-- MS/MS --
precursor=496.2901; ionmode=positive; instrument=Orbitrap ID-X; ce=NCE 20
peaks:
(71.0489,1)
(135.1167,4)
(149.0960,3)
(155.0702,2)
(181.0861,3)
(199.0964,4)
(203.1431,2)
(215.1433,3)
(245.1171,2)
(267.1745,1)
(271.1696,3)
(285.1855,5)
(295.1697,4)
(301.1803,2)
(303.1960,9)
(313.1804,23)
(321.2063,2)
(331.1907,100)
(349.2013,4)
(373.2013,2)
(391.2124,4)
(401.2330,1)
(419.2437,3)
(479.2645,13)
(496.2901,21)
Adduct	[M+NH4]+
Formula	C26H38O8
Class	Naphthopyrans
Smiles	CC(=O)OC1C(OC(=O)C(C)C)C2(C)OC3(CCC2(C)C2CCCC4(CO4)C12C)COC(=O)C3
